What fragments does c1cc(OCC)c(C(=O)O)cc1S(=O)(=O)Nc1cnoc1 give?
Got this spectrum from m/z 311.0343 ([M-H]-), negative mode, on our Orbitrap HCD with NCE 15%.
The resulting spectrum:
abundant [over 30%]: m/z 175.0506	185.0270 [C8H9O3S-]	229.0169 [C9H9O5S-]
less abundant [5 to 30%]: m/z 141.0010 [C6H5O2S-]	145.0401	168.9960 [C7H5O3S-]	188.0584	239.0125 [C9H7N2O4S-]	252.0204 [C10H8N2O4S-]	267.0439 [C11H11N2O4S-]	311.0339 [C12H11N2O6S-]
low abundance [up to 5%]: m/z 63.9620 [O2S-]	120.0449	135.0446 [C8H7O2-]	148.0398	149.0601 [C9H9O2-]	156.9959 [C6H5O3S-]	223.0176 [C9H7N2O3S-]
